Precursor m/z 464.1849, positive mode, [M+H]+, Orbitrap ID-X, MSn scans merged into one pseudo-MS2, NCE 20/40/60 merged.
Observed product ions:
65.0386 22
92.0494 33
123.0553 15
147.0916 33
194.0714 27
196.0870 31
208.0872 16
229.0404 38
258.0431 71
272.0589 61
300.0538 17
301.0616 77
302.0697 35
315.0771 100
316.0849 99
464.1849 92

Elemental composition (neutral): C25H26ClN5O2. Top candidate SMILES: COc1cc(OC)c(-c2cn3ccc(N4CCC(NCc5ccncc5)C4)cc3n2)cc1Cl.
